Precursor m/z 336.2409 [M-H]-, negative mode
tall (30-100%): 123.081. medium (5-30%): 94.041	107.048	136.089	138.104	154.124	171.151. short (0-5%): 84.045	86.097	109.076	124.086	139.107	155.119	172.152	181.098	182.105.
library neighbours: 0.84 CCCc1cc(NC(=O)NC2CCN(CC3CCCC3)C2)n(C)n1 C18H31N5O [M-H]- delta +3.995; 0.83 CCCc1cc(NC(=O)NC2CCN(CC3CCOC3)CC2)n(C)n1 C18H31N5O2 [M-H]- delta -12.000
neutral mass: 337.2478
formula: C17H31N5O2
groups: amide; urea; pyrazole
smiles: CCCc1cc(NC(=O)NC(C)(C)C(=O)NCC(C)(C)C)n(C)n1
instrument: Bruker timsTOF Pro 2
collision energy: 60 eV
ccs: 193.3
